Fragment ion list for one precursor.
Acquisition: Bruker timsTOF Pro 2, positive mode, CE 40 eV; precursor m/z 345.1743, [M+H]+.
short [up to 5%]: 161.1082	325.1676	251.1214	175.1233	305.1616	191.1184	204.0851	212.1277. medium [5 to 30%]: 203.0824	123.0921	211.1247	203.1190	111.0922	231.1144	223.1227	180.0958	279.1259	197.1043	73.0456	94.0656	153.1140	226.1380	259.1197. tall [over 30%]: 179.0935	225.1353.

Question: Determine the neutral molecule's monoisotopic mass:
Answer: 344.1660
Question: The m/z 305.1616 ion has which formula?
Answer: C15H21N4O3+
Question: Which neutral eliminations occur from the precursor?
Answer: FH (hydrogen fluoride) to 325.1676
Question: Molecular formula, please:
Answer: C15H22F2N4O3
Question: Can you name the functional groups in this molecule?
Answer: ester, amide, piperidine
Question: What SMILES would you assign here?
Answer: CCOC(=O)c1nc(C2CCN(C(=O)CCC(C)(F)F)CC2)n[nH]1
Question: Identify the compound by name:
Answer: ethyl 3-[1-(4,4-difluoropentanoyl)piperidin-4-yl]-1H-1,2,4-triazole-5-carboxylate
